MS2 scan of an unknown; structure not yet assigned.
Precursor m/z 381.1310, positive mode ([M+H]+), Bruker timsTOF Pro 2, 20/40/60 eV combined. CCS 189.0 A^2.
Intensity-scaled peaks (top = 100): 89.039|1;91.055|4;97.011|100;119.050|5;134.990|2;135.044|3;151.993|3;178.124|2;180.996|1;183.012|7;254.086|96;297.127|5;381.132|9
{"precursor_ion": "C18H25N2O3S2+", "fragments": "297.127 C14H21N2O3S+; 254.086 C12H16NO3S+; 183.012 C8H7O3S+; 119.050 C8H7O+; 97.011 C5H5S+; 91.055 C7H7+", "formula": "C18H24N2O3S2", "rdbe": "8", "groups": "amide; sulfonamide; benzene ring; thiophene", "smiles": "CCN(CC)S(=O)(=O)c1cc(C(=O)N(C)Cc2cccs2)ccc1C"}
